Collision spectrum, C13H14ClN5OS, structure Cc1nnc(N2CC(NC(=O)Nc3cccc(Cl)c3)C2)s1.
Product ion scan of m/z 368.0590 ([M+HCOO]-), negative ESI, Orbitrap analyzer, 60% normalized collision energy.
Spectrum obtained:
41.9980 68 CNO-
44.9976 3
57.9751 2
61.9877 4
74.0063 8
99.0015 3
110.0353 3
114.0124 2 C3H4N3S-
126.0108 100
151.0060 7
